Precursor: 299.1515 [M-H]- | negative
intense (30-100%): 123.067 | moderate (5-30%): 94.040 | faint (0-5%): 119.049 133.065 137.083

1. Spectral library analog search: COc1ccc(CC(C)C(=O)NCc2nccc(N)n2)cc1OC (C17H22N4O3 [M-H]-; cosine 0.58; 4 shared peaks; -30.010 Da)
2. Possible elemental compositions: C16H20N4O2 (+0.5 ppm), C10H26Cl2N6 (-2.7 ppm), C10H25ClN4O4 (+7.8 ppm); 27 CHNOPSFCl formulas within 10 ppm
3. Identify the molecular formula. C16H20N4O2
4. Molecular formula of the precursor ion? C16H19N4O2-
5. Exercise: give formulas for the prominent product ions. 137.083 C6H9N4-; 133.065 C9H9O-; 123.067 C5H7N4-; 94.040 C4H4N3-
6. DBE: 9
7. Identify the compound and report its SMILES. COc1ccc(CC(C)C(=O)NCc2nccc(N)n2)cc1
8. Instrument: Bruker timsTOF Pro 2
9. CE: 40 eV
10. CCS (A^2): 168.3
